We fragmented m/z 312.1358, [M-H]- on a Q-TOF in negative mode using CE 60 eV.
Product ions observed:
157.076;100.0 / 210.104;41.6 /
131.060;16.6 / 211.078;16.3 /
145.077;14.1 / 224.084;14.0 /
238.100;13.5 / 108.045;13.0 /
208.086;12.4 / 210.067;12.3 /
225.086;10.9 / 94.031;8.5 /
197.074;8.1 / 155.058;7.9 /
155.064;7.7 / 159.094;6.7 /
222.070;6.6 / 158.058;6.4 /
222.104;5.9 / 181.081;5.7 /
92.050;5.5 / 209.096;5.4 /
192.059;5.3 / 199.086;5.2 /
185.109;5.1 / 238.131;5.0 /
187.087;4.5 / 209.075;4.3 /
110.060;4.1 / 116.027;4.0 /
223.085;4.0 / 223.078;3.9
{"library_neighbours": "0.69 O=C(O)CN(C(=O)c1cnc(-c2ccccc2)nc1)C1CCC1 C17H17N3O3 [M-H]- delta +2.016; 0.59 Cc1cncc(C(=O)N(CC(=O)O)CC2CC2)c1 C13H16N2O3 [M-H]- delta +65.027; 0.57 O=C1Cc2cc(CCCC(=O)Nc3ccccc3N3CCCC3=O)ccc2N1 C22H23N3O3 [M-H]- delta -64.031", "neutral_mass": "313.1426", "formula": "C17H19N3O3", "fragments": "238.100 C14H12N3O-; 224.084 C13H10N3O-; 210.104 C13H12N3-; 157.076 C10H9N2-; 145.077 C9H9N2-", "groups": "carboxylic acid; amide; benzene ring", "smiles": "O=C(O)C(C)N(C(=O)c1ccc2nc(C)c(C)nc2c1)C1CC1"}
